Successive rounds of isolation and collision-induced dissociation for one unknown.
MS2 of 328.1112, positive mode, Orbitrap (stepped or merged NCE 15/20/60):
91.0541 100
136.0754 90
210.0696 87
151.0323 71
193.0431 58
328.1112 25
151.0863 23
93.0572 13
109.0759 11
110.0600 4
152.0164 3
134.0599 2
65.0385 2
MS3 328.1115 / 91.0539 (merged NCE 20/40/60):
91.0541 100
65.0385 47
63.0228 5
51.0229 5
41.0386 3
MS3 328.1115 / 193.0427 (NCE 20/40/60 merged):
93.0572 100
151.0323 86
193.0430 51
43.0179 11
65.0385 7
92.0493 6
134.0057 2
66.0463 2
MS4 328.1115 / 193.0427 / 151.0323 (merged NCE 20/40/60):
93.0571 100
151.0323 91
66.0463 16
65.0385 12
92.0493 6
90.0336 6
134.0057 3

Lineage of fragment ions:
C17H18N3O2S+, minus C10H11N3O2S gives C7H7+
C17H18N3O2S+, minus C8H9NO gives C9H9N2OS+, minus C2H2O gives C7H7N2S+
adduct: [M+H]+
formula: C17H17N3O2S
smiles: CC(=O)Nc1cccc(NC(=S)NC(=O)Cc2ccccc2)c1
name: N-[3-({[(phenylacetyl)amino]carbothioyl}amino)phenyl]acetamide
